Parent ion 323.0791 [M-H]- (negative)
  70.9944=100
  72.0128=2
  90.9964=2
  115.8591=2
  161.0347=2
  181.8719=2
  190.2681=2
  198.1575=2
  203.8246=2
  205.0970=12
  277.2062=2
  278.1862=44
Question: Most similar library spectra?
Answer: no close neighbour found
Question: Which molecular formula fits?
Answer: C14H14F2N4OS
Question: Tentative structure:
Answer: Cc1nnsc1C(=O)NC1CCN(c2ccc(F)cc2F)C1
Question: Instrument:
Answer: Bruker timsTOF Pro 2
Question: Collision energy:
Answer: stepped 20/40/60 eV
Question: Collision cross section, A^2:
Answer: 193.8
